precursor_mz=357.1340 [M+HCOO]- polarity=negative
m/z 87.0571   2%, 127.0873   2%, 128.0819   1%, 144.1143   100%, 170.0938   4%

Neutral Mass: 312.1353
Formula: C14H21ClN4O2
Groups: amide; primary amine; urea; benzene ring; aryl chloride
Smiles: CC(C)(N)CNC(=O)CNC(=O)NCc1ccc(Cl)cc1
Instrument: Bruker timsTOF Pro 2
Collision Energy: 40 eV
Ccs: 184.8
